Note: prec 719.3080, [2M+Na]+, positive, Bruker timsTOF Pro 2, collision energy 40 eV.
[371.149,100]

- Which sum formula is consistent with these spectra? C20H20N4O2
- Identify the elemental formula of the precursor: C40H40N8NaO4+
